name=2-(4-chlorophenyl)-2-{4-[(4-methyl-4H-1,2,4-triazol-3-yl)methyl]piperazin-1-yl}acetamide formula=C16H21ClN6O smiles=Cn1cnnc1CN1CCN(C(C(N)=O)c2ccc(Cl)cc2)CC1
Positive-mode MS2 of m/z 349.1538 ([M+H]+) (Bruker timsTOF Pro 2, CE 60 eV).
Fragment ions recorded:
83.0609 27 C4H7N2+
97.0764 19 C5H9N2+
98.0844 100 C5H10N2+
113.0151 6 C6H6Cl+
140.0266 30 C7H7ClN+
166.0419 3 C9H9ClN+
209.0844 3 C11H14ClN2+
CCS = 178.6
